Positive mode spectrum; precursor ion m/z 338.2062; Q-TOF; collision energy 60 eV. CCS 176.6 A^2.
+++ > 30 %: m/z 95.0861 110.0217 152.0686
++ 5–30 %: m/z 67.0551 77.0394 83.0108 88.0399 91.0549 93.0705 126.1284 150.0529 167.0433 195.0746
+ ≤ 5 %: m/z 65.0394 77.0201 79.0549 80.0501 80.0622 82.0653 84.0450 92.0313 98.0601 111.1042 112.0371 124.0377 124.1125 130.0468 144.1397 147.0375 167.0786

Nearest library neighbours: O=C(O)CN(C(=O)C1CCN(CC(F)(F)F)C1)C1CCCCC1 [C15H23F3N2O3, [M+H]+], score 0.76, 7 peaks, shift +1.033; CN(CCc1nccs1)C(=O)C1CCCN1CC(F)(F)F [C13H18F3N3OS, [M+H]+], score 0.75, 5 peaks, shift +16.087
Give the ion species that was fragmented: [M+H]+
Neutral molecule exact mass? 337.1977
Which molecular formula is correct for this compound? C15H26F3N3O2
Key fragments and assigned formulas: 152.0686 C6H9F3N+, 150.0529 C6H7F3N+, 110.0217 C3H3F3N+, 95.0861 C7H11+, 83.0108 C2H2F3+
RDB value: 3
Deduced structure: C(N1CCC(NC(=O)N(C)CC2CCCCC2O)C1)C(F)(F)F
What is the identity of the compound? 1-[(2-hydroxycyclohexyl)methyl]-1-methyl-3-[1-(2,2,2-trifluoroethyl)pyrrolidin-3-yl]urea
